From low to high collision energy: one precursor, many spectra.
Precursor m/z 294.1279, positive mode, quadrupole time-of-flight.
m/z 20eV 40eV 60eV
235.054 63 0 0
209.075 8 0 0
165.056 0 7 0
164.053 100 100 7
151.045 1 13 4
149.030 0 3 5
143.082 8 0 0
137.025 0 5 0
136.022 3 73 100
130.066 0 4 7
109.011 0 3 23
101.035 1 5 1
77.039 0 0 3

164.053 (C9H10NS+) is most intense at low collision energy but is overtaken by 136.022 (C7H6NS+) at high collision energy.
ADDUCT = [M+H]+
FORMULA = C14H19N3O2S
SMILES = CC(C)NC(=O)NC(=O)CN1CCSc2ccccc21
